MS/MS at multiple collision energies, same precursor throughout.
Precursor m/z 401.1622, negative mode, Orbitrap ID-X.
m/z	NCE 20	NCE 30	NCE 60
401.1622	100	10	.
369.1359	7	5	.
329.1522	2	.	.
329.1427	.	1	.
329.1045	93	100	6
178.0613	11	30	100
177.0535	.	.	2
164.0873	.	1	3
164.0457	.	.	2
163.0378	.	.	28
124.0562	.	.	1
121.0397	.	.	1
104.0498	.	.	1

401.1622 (C20H22FN4O4-) is most intense at low collision energy but is overtaken by 178.0613 (C8H8N3O2-) at high collision energy.
ADDUCT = [M-H]-
FORMULA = C20H23FN4O4
SMILES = COCCCn1c(C(=O)Nc2ccc(C)c(F)c2)cc2c(=O)n(C)c(=O)n(C)c21
